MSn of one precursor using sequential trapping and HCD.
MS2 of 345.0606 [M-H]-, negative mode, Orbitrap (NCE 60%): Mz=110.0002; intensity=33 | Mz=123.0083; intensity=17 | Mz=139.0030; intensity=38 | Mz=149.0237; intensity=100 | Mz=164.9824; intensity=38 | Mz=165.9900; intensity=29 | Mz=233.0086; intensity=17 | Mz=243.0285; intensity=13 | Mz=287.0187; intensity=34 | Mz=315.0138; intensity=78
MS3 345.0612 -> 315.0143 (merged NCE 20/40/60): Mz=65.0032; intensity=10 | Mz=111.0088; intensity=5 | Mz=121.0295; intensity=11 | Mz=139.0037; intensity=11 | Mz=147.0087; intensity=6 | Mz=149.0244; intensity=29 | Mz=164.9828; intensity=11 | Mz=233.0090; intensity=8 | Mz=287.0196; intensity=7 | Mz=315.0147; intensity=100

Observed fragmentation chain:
C17H13O8- -(C2H6)-> C15H7O8-
Formula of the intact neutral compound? C17H14O8. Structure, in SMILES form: c1(O)ccc(O)c(OC)c1-c1cc(=O)c2c(O)cc(O)c(OC)c2o1. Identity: Ganhuangenin. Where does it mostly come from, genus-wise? Scutellaria.
